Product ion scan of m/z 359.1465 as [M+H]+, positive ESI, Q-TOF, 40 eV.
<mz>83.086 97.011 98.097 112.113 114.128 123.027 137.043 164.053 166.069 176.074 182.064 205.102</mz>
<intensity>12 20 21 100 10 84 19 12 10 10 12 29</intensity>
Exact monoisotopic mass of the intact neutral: 358.1385
Formula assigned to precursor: C16H27N2O3S2+
Product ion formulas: 137.043 C8H9S+; 123.027 C7H7S+; 112.113 C7H14N+; 98.097 C6H12N+; 97.011 C5H5S+
Interpret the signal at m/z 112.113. C7H14N+
Proposed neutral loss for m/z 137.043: C8H18N2O3S
What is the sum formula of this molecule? C16H26N2O3S2
IHD? 5
Functional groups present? alcohol, sulfonamide, piperidine, pyrrolidine, thiophene
Molecular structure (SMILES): CC1CC(C)CN(S(=O)(=O)N2CC(CO)C(c3ccsc3)C2)C1
